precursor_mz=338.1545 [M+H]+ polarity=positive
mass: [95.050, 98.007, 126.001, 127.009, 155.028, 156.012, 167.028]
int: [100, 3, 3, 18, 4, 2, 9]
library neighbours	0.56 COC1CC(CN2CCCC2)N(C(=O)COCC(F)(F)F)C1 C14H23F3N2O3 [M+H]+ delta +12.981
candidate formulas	C12H22F2N5O2P (-2.1 ppm), C16H23N3O3S (+3.6 ppm), C9H23F3N5O3P (-5.4 ppm); 45 CHNOPSFCl formulas within 10 ppm
formula	C16H23N3O3S
fragments	167.028 C7H7N2OS+; 127.009 C5H5NOS+; 95.050 C6H7O+
smiles	COCc1nc(C(=O)N(CCN(C)C)Cc2ccc(C)o2)cs1
instrument	Bruker timsTOF Pro 2
collision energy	60 eV
ccs	181.4
